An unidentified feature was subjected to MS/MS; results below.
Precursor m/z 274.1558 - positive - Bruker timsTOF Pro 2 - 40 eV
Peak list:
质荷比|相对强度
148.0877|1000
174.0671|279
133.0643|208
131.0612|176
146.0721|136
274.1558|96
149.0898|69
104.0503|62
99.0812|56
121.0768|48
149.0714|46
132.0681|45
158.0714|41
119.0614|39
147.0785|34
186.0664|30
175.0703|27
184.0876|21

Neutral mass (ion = [M+H]+): 274.1558 - 1.0073 = 273.1485 Da.
Entry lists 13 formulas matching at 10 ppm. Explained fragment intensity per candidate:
C8H19N9S +0.4 ppm, 61%
C7H21ClFN7O +1.9 ppm, 13%
C15H19N3O2 +2.9 ppm, 92%
C10H20ClN7 +6.0 ppm, 14%
C8H16FN9O +8.6 ppm, 84%
Selected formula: C15H19N3O2 (error +2.9 ppm, RDBE 8).
Fragment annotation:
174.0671 C9H8N3O+, loss of C6H12O
148.0877 C8H10N3+, loss of C7H10O2
146.0721 C8H8N3+, loss of C7H12O2
131.0612 C8H7N2+, loss of C7H13NO2
99.0812 C6H11O+, loss of C9H9N3O
Annotation: N(C(=O)C1OC(C)CC1C)c1cc(C)c2cn[nH]c2c1, C15H19N3O2
